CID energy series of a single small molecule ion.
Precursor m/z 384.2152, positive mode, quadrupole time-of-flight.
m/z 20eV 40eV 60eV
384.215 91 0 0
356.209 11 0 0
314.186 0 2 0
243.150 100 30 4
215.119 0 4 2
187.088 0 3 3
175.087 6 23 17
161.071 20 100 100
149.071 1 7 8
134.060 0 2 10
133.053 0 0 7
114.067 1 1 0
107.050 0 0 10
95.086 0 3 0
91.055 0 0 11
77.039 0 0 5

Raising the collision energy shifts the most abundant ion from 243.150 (C15H19N2O+) to 161.071 (C9H9N2O+).
1. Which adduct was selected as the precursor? [M+H]+
2. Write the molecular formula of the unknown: C19H25N7O2
3. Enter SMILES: Cc1ccc2oc(N3CCC(C(C)NC(=O)CCn4cnnn4)CC3)nc2c1
